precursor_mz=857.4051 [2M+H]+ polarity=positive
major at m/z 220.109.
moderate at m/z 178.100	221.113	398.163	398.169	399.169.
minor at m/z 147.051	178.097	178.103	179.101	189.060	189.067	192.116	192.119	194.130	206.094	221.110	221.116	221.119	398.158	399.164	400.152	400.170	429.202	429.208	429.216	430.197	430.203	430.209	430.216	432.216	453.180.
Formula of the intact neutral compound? C23H29ClN4O2
Name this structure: N-{[1-(3-chlorophenyl)cyclopentyl]methyl}-1-methyl-2-(1-methyl-1H-pyrazol-4-yl)-6-oxopiperidine-3-carboxamide
Molecular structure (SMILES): CN1C(=O)CCC(C(=O)NCC2(c3cccc(Cl)c3)CCCC2)C1c1cnn(C)c1
Which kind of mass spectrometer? Bruker timsTOF Pro 2
Energy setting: 60 eV
